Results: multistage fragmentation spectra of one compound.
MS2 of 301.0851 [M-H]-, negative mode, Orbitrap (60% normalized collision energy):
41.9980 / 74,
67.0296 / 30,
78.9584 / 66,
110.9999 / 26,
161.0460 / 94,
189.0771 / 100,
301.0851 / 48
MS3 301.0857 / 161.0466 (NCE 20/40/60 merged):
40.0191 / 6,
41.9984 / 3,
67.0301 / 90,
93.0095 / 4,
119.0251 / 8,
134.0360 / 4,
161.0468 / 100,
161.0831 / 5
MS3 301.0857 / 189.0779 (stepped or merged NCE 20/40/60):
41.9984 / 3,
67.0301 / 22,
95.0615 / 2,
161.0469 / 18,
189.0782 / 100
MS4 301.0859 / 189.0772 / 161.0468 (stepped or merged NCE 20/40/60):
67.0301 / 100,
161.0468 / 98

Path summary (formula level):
C15H14ClN4O-, minus C8H9Cl gives C7H5N4O-
C15H14ClN4O-, minus C6H5Cl gives C9H9N4O-, minus C2H4 gives C7H5N4O-
Q: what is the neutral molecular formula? C15H15ClN4O
What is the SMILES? O=C(Nc1cnc(N2CCCC2)nc1)c1cccc(Cl)c1
Which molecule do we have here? 3-CHLORO-N-[2-(PYRROLIDIN-1-YL)PYRIMIDIN-5-YL]BENZAMIDE
